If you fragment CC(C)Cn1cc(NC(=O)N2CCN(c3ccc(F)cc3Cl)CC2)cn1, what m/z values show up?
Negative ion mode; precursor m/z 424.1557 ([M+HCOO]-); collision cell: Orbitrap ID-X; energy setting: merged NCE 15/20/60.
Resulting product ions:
          m/z (Th) Relative intensity              label
--------------------------------------------------------
           44.9977                 56
          144.0021                  7          C6H4ClFN-
          213.0585                 57
          378.1484                100      C18H22ClFN5O-
